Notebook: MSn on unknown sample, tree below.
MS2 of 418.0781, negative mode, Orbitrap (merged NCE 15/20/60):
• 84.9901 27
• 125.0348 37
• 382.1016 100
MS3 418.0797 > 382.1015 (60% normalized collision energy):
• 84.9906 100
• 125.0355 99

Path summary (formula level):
C17H16ClF3N3O4- -(ClH)-> C17H15F3N3O4-
Adduct: [M+Cl]-
Formula: C17H16F3N3O4
Smiles: COC(=O)c1cnn(CC(=O)NC2(c3ccc(OC(F)(F)F)cc3)CC2)c1
